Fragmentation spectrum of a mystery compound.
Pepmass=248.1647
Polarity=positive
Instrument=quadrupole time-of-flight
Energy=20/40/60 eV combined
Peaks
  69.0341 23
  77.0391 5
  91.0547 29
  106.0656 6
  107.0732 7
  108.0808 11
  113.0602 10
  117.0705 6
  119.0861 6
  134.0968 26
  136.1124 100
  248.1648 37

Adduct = [M+H]+
Formula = C15H21NO2
Groups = amide, benzene ring
Smiles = CCc1cc(NC(=O)CC2CCOC2)ccc1C
Name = N-(3-ethyl-4-methylphenyl)-2-[(3R)-oxolan-3-yl]acetamide
